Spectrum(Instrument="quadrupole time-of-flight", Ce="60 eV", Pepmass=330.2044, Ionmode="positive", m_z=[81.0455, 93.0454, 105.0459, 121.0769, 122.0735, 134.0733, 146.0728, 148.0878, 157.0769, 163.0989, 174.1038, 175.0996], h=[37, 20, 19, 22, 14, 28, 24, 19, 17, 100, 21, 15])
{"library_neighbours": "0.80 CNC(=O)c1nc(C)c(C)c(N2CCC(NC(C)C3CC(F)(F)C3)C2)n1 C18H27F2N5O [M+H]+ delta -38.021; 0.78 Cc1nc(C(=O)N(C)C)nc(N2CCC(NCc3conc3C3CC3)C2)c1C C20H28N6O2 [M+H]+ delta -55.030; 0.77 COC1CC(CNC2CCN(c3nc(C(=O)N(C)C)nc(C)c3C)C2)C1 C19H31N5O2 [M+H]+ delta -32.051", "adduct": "[M+H]+", "neutral_mass": "329.1964", "formula": "C16H23N7O", "precursor_ion": "C16H24N7O+", "fragments": "163.0989 C8H11N4+; 146.0728 C8H8N3+; 134.0733 C7H8N3+; 121.0769 C7H9N2+; 81.0455 C4H5N2+", "smiles": "C(=O)(NC)c1nc(C)c(C)c(N2CCC(NCc3cc[nH]n3)C2)n1"}
